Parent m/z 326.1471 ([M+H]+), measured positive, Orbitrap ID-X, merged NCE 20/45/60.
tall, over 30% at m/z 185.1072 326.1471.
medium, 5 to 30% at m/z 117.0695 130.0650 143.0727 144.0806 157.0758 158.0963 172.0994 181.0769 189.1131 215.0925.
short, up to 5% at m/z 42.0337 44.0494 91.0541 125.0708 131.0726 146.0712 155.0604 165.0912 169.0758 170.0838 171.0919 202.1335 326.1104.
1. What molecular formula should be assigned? C16H18F3N3O
2. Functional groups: amide; benzene ring; pyrazole; trifluoromethyl
3. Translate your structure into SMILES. Cn1nccc1-c1ccc(CCNC(=O)CCC(F)(F)F)cc1
